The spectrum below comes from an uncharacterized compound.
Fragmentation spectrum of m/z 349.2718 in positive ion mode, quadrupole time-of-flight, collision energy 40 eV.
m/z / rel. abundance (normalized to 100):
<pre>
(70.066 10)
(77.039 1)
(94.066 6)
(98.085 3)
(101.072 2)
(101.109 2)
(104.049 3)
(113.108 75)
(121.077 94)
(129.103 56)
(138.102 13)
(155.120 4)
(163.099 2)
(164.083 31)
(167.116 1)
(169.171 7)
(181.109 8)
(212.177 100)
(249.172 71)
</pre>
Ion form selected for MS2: [M+H]+. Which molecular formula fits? C18H32N6O. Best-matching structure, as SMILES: CN1CCN(CCC(C)(C)NC(=O)NC2CCc3[nH]cnc3C2)CC1.
